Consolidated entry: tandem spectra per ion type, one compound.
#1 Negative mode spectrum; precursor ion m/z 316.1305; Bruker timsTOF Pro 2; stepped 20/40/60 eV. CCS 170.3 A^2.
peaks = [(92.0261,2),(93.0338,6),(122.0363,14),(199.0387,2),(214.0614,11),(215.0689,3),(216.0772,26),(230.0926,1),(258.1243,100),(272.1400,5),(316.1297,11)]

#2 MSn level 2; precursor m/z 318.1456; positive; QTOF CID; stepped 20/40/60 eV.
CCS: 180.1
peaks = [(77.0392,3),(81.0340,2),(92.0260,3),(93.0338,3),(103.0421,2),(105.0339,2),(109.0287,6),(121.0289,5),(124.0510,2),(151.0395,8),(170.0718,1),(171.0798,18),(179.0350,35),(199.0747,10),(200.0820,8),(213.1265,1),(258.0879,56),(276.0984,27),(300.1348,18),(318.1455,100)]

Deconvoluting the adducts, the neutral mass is 317.1378 from 316.1305 as [M-H]-, 317.1383 from 318.1456 as [M+H]+.
Question: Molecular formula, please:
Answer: C16H19N3O4
Question: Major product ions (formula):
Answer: from the [M+H]+ precursor, 300.1348 C16H18N3O3+; 276.0984 C13H14N3O4+; 258.0879 C13H12N3O3+; 200.0820 C11H10N3O+; 179.0350 C9H7O4+
Question: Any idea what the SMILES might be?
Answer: c1cc(OCC(=O)O)cc(C(=O)Nc2cc(C)n(C(C)C)n2)c1
